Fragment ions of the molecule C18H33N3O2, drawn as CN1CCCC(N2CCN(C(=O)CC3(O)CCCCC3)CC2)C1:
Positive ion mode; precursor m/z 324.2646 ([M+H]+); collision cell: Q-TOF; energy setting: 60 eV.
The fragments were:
TALL (30-100%): 98.097 [C6H12N+]. MEDIUM (5-30%): 96.082 [C6H10N+]	70.066 [C4H8N+]. SHORT (0-5%): 83.074 [C5H9N+].
Ion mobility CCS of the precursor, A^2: 173.7
